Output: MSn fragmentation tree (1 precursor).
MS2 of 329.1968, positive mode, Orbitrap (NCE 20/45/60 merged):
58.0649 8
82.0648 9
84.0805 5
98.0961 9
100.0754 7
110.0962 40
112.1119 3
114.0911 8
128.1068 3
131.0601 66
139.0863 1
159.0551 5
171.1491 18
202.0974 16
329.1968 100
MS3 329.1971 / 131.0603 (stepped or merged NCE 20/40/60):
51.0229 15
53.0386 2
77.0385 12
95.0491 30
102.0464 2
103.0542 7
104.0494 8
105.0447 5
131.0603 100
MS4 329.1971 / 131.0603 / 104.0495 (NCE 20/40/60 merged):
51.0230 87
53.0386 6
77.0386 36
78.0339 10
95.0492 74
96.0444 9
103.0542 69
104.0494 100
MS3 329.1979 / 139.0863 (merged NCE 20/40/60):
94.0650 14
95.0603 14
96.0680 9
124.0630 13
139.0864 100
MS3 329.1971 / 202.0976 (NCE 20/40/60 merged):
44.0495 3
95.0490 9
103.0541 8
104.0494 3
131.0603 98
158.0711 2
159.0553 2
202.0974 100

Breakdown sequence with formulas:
C18H25N4O2+, minus C10H18N2O2 gives C8H7N2+, minus CHN gives C7H6N+
C18H25N4O2+, minus C11H14N2O gives C7H11N2O+
C18H25N4O2+, minus C7H13NO gives C11H12N3O+
1. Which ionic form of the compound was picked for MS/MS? [M+H]+
2. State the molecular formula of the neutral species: C18H24N4O2
3. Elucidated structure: CCN1CCC2OCCN(C(=O)Cc3ccc4cn[nH]c4c3)C2C1
